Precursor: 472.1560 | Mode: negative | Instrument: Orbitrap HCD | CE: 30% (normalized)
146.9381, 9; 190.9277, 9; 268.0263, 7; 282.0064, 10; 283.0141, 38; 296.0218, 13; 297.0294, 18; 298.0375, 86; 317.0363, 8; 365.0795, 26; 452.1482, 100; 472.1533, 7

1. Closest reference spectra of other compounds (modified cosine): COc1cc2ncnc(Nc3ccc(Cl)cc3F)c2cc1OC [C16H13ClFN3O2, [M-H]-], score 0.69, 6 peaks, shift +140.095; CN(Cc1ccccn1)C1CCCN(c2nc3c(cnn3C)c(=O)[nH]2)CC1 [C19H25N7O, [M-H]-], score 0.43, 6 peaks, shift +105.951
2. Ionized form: [M-H]-
3. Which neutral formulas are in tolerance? C14H27ClF2N9O3P (+0.4 ppm), C23H25ClFN5O3 (+0.6 ppm), C19H29ClF4N3O2P (+2.3 ppm), C15H31N5O8S2 (+4.0 ppm), C26H32ClNOS2 (+4.0 ppm); 134 CHNOPSFCl formulas within 5 ppm
4. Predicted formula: C23H25ClFN5O3
5. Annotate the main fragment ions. 452.1482 C23H23ClN5O3-, 365.0795 C19H14ClN4O2-, 282.0064 C14H5ClN3O2-
6. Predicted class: Carboxylic acids and derivatives / Amino acids, peptides, and analogues
7. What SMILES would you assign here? CNC(=O)CN1CCC(Oc2cc3c(Nc4cccc(Cl)c4F)ncnc3cc2OC)CC1
8. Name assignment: Sapitinib
